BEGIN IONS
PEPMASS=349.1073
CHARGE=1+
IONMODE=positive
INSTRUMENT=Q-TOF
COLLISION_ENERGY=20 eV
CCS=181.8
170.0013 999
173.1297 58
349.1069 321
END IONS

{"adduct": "[M+H]+", "neutral_mass": "348.0989", "formula": "C16H17ClN4O3", "fragments": "170.0013 C7H5ClNO2+", "smiles": "COc1ncc(C(=O)N2CCC(c3nc(C4CC4)no3)C2)cc1Cl"}
